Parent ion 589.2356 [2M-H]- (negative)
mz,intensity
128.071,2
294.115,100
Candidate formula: C15H18FNO4
Can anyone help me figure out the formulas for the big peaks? 294.115 C15H17FNO4-
Q: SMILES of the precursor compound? COc1ccc(CC(=O)N2CCC(C)(C(=O)O)C2)cc1F
Which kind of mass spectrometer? Bruker timsTOF Pro 2
CE: 20 eV
CCS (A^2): 227.7
